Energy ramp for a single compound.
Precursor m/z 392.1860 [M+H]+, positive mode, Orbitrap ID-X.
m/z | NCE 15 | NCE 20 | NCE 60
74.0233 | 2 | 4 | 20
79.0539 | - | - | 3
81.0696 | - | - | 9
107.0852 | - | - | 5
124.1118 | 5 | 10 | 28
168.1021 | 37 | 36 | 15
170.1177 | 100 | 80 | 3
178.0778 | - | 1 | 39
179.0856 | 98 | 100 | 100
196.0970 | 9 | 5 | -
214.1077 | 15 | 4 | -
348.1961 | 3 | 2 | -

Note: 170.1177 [C9H16NO2+] is the top peak at low CE, replaced by 179.0856 [C14H11+] once the energy is high.
- Formula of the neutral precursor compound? C24H25NO4
- Which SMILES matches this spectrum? O=C(O)C1CC2CCCCC2N1C(=O)OCC1c2ccccc2-c2ccccc21
